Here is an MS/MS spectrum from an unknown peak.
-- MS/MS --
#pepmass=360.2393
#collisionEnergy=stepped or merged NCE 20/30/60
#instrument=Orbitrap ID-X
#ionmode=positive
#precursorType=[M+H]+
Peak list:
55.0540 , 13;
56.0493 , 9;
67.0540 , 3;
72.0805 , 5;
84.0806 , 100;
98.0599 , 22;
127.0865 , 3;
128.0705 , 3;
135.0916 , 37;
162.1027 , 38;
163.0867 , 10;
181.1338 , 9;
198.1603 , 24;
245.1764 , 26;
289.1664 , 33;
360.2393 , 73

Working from [M+H]+: M = 360.2393 - 1.0073 = 359.2320 Da.
Tolerance 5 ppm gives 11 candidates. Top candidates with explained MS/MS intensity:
C19H29N5O2 -0.3 ppm, 100%
C14H30ClN9 +2.1 ppm, 63%
C16H30FN5O3 -3.5 ppm, 68%
C17H34N3O3P -4.9 ppm, 78%
Fragments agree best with C19H29N5O2, which has 8 rings plus double bonds and a -0.3 ppm error.
Fragment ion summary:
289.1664 C15H21N4O2+, loss of pyrrolidine (C4H9N)
245.1764 C14H21N4+, loss of C5H9NO2
198.1603 C10H20N3O+, loss of C9H10N2O
163.0867 C9H11N2O+, loss of C10H19N3O
162.1027 C9H12N3+, loss of C10H18N2O2
135.0916 C8H11N2+, loss of C11H19N3O2
98.0599 C5H8NO+, loss of C14H22N4O
84.0806 C5H10N+, loss of C14H20N4O2; tetrahydropyridinium (piperidine type)
55.0540 C4H7+, loss of C15H23N5O2
Which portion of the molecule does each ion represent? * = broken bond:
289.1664 *C(=O)N1CCCC(NC(=O)Cc2n[nH]c3c2CCCC3)C1
198.1603 *NC1CCCN(C(=O)N2CCCC2)C1
163.0867 *C(=O)Cc1n[nH]c2c1CCCC2
135.0916 *Cc1n[nH]c2c1CCCC2
Conclusion: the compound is O=C(Cc1n[nH]c2c1CCCC2)NC1CCCN(C(=O)N2CCCC2)C1, formula C19H29N5O2.
